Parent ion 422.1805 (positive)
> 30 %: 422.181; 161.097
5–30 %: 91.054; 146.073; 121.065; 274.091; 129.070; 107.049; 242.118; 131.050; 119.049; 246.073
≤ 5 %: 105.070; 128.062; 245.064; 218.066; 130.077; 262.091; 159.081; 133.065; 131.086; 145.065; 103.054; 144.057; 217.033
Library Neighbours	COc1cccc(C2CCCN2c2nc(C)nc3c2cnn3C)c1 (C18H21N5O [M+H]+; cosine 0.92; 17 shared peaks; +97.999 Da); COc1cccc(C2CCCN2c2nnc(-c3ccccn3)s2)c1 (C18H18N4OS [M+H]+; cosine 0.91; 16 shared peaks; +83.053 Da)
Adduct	[M+H]+
Formula	C20H22F3N5O2
Fragments	274.091 C10H11F3N5O+; 131.050 C9H7O+; 129.070 C10H9+; 121.065 C8H9O+; 119.049 C8H7O+; 107.049 C7H7O+; 105.070 C8H9+; 91.054 C7H7+
Smiles	CCOc1cc(CN2CCCC2c2cccc(OC)c2)nc2nc(C(F)(F)F)nn12
Name	1-{[7-ethoxy-2-(trifluoromethyl)-[1,2,4]triazolo[1,5-a]pyrimidin-5-yl]methyl}-2-(3-methoxyphenyl)pyrrolidine
Instrument	Bruker timsTOF Pro 2
Collision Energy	20/40/60 eV combined
Ccs	189.1
